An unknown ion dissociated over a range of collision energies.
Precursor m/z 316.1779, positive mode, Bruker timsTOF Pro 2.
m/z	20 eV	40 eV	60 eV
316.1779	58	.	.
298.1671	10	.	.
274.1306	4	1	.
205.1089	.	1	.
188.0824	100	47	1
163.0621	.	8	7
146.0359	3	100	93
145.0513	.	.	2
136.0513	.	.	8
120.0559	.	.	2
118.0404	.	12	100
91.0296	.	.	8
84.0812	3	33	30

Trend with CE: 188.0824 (C10H10N3O+) dominant early, 118.0404 (C6H4N3+) dominant late.
Adduct: [M+H]+
Fragments: 188.0824 C10H10N3O+; 146.0359 C7H4N3O+; 118.0404 C6H4N3+; 84.0812 C5H10N+
Formula: C16H21N5O2
Smiles: CC(C)n1ncc2cc(C(=O)NC3CCCCNC3=O)cnc21
